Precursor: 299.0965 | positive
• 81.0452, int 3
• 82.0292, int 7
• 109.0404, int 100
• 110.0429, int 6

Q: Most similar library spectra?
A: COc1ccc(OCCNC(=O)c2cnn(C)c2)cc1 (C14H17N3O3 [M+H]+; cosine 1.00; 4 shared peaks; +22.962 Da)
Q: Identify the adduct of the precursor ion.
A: [M+H]+
Q: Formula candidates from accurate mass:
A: C16H20Cl2O (+0.3 ppm), C9H13F3N4O4 (+1.1 ppm), C15H14N4OS (+1.3 ppm), C17H15ClN2O (+6.5 ppm), C7H10F4N8O (-7.2 ppm); 45 CHNOPSFCl formulas within 10 ppm
Q: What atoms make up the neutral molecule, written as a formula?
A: C15H14N4OS
Q: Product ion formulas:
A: 109.0404 C5H5N2O+
Q: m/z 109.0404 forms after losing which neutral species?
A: C10H10N2S
Q: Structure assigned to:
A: N-(4-benzyl-1,3-thiazol-2-yl)-1-methyl-1H-pyrazole-4-carboxamide
Q: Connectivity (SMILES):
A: N(C(=O)c1cnn(C)c1)c1nc(Cc2ccccc2)cs1
Q: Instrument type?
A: Bruker timsTOF Pro 2
Q: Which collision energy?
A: 60 eV
Q: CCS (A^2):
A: 170.9
